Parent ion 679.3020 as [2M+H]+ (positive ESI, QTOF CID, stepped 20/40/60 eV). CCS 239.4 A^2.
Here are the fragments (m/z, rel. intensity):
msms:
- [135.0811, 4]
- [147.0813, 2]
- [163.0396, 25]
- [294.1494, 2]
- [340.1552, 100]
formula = C20H21NO4
fragments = 340.1552 C20H22NO4+; 163.0396 C9H7O3+; 135.0811 C9H11O+
smiles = c1(C(=O)N2CCCCc3ccc(OC)cc32)cccc(CC(=O)O)c1
